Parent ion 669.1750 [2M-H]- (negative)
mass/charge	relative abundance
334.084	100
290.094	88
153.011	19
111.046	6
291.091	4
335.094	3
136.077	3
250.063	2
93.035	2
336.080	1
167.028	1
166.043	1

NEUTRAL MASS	335.0924
FORMULA	C17H18ClNO4
FRAGMENTS	334.084 C17H17ClNO4-; 290.094 C16H17ClNO2-; 153.011 C8H6ClO-; 136.077 C8H10NO-; 111.046 C6H7O2-
SMILES	CC(c1ccc(C(=O)O)o1)N1CCOC(c2ccc(Cl)cc2)C1
NAME	5-{1-[(2R)-2-(4-chlorophenyl)morpholin-4-yl]ethyl}furan-2-carboxylic acid
INSTRUMENT	Bruker timsTOF Pro 2
COLLISION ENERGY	20/40/60 eV combined
CCS	256.1
